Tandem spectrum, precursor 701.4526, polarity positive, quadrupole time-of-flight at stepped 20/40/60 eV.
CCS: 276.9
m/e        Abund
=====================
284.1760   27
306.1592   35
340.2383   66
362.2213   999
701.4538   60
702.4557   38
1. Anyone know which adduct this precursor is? [2M+Na]+
2. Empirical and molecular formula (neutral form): C21H29N3O
3. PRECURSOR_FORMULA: C42H58N6NaO2+
4. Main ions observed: 362.2213 C21H29N3NaO+, 306.1592 C19H20N3O+
5. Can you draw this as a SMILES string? CC(C)(C)n1nc(C(=O)N(Cc2ccccc2)C(C)C)cc1C1CC1
